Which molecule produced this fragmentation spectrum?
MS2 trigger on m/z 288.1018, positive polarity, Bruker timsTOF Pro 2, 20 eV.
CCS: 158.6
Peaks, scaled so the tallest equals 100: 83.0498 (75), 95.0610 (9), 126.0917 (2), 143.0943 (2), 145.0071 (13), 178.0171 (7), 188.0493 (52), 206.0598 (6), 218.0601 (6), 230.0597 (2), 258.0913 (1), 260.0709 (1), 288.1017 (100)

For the [M+H]+ case the neutral comes to 288.1018 - 1.0073 = 287.0945 Da.
Even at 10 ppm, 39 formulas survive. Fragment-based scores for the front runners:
C11H17N3O4S +1.9 ppm, 100%
C9H22NO5PS -3.9 ppm, 99%
C12H10FN7O +5.0 ppm, 100%
C12H18NO5P +7.9 ppm, 100%
Spectrum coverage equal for C11H17N3O4S and C12H10FN7O. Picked C11H17N3O4S, +1.9 ppm, RDBE 5.
Main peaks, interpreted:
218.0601 C7H12N3O3S+, loss of C4H6O
206.0598 C6H12N3O3S+, loss of C5H6O
188.0493 C6H10N3O2S+, loss of C5H8O2
178.0171 C5H8NO4S+, loss of C6H10N2
145.0071 C4H5N2O2S+, loss of C7H13NO2
83.0498 C5H7O+, loss of C6H11N3O3S
Pieces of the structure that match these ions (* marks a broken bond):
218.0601 *COCCN(*)S(=O)(=O)c1ccnn1C
206.0598 *OCCN(*)S(=O)(=O)c1ccnn1C
188.0493 *CCN(*)S(=O)(=O)c1ccnn1C
145.0071 *S(=O)(=O)c1ccnn1C
Annotated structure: 6-[(1-methyl-1H-pyrazol-5-yl)sulfonyl]-2,9-dioxa-6-azaspiro[4.5]decane (C11H17N3O4S), Cn1nccc1S(=O)(=O)N1CCOCC12CCOC2
